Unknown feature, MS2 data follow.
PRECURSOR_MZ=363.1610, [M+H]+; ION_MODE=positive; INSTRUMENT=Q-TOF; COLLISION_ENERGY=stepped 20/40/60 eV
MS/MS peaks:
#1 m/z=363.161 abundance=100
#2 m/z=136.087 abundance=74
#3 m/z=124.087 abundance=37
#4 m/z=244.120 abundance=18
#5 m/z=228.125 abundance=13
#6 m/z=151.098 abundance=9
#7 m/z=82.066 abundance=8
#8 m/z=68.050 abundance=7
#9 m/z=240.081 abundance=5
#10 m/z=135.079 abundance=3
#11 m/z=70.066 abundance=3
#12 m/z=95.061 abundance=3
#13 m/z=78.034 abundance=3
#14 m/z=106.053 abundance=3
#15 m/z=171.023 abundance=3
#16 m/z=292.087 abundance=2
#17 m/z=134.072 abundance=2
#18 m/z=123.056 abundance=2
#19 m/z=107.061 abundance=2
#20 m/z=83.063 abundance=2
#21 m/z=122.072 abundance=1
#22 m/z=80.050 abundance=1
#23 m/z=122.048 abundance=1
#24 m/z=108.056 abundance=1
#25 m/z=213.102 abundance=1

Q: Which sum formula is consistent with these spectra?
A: C16H22N6O2S
Q: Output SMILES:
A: c1(CNc2ccc(S(=O)(=O)N3CCCC3)cn2)nnc(C2CC2)n1C
Q: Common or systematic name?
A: N-[(5-cyclopropyl-4-methyl-4H-1,2,4-triazol-3-yl)methyl]-5-(pyrrolidine-1-sulfonyl)pyridin-2-amine
